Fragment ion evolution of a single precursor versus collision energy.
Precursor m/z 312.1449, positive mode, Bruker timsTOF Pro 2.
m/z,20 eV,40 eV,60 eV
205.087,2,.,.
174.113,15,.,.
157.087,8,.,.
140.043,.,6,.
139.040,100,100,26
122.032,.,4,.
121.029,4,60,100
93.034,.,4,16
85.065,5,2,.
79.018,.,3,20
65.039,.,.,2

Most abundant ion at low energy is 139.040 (C7H7O3+); at high energy it is 121.029 (C7H5O2+).
ADDUCT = [M+H]+
FRAGMENTS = 174.113 C8H16NO3+, 139.040 C7H7O3+, 121.029 C7H5O2+, 93.034 C6H5O+, 79.018 C5H3O+
FORMULA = C15H21NO6
SMILES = Cc1oc(CNC(=O)CCOCC2CCCO2)cc1C(=O)O
